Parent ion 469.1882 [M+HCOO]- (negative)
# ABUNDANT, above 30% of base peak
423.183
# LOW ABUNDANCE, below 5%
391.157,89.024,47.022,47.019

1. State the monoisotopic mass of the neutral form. 424.1899
2. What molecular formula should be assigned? C26H24N4O2
3. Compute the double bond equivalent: 17
4. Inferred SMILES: COCCn1c(C(=O)NC(c2ccccc2)c2nc3ccccc3[nH]2)cc2ccccc21
5. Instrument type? Orbitrap ID-X
6. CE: 15% (normalized)
